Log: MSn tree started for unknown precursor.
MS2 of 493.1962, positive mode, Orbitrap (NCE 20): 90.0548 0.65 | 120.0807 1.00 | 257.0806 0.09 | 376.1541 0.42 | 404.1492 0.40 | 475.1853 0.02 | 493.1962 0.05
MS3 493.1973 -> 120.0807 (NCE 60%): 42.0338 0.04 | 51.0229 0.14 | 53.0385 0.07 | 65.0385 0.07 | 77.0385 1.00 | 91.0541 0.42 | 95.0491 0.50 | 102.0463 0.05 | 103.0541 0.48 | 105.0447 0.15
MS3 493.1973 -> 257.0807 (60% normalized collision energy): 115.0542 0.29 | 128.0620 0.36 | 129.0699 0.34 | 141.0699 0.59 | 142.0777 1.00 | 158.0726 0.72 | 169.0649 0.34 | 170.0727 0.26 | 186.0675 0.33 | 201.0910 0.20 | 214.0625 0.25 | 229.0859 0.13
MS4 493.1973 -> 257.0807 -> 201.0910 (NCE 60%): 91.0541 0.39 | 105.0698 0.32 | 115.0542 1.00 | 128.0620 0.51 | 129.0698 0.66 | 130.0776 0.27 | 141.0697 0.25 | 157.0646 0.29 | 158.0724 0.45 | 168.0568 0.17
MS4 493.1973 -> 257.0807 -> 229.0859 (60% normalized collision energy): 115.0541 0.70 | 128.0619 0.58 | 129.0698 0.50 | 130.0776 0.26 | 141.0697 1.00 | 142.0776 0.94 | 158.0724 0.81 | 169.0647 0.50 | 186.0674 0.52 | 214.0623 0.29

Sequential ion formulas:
C27H29N2O7+ -(C19H19NO7)-> C8H10N+
C27H29N2O7+ -(C12H16N2O3)-> C15H13O4+ -(C2O2)-> C13H13O2+
C27H29N2O7+ -(C12H16N2O3)-> C15H13O4+ -(CO)-> C14H13O3+
Adduct	[M+H]+
Formula	C27H28N2O7
Name	EiM07-17368
Smiles	Cc1cc(OCC(=O)NC(Cc2ccccc2)C(=O)NCCC(=O)O)c2c3c(c(=O)oc2c1)CCC3
